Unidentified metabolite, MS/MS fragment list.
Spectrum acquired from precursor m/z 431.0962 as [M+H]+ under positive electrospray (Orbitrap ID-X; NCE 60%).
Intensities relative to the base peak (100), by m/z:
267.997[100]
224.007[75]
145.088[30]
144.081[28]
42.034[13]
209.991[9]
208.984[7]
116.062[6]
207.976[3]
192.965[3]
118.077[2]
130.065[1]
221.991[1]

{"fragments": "267.997 C11H11BrNO2+, 224.007 C10H11BrN+, 145.088 C10H11N+", "formula": "C21H23BrN2O3", "rdbe": "11", "groups": "amide, methoxy, carbamate, benzene ring, aryl bromide", "smiles": "N(C(=O)C1c2cc(Br)ccc2CCN1C(=O)OC)c1c(C)cc(C)cc1C"}
